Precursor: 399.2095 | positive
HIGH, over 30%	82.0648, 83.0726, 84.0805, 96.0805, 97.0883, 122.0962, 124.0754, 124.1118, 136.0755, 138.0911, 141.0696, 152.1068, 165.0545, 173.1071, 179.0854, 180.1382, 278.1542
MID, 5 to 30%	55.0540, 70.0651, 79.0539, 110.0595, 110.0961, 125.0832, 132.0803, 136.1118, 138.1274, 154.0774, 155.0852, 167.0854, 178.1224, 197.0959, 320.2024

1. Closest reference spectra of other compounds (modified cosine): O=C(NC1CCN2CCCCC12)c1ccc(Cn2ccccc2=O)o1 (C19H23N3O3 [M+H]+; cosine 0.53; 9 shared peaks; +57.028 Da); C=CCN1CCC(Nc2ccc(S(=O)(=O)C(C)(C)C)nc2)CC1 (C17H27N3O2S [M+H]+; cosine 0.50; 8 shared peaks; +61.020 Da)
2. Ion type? [M+H]+
3. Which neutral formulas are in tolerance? C18H31ClN6S (+0.7 ppm), C23H30N2O2S (-1.4 ppm), C18H33F3N2S2 (-3.8 ppm); 39 CHNOPSFCl formulas within 5 ppm
4. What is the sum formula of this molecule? C23H30N2O2S
5. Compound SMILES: N1(C(=O)CCCc2ccc3ccccc3c2)CCCC12CCCS(=O)(=NC)C2
6. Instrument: Orbitrap ID-X
7. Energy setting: 60% (normalized)
